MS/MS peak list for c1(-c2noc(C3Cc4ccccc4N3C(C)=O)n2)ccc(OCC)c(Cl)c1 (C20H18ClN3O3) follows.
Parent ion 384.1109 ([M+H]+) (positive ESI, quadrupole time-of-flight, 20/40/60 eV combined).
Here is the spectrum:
# mz  height  annotation
91.055  6  C7H7+
118.066  100  C8H8N+
160.077  21  C10H10NO+
188.072  3
342.102  6  C18H17ClN3O2+
